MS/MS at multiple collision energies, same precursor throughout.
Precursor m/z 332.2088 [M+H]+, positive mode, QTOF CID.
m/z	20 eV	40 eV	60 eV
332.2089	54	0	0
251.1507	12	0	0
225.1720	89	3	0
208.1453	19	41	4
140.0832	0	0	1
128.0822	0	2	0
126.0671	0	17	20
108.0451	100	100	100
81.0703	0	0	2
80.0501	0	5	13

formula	C17H25N5O2
smiles	Cc1c[nH]cc1C(=O)NC1CCCCC1Cc1nn(C)c(=O)n1C
